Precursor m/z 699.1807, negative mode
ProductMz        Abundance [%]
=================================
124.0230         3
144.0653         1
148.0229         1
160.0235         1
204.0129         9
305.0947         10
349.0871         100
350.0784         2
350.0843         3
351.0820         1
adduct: [2M-H]-
formula: C16H18N2O5S
fragments: 204.0129 C10H6NO2S-
smiles: O=C(O)CC1CN(C(=O)CC2Sc3ccccc3NC2=O)CCO1
instrument: Bruker timsTOF Pro 2
collision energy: 40 eV
ccs: 241.3
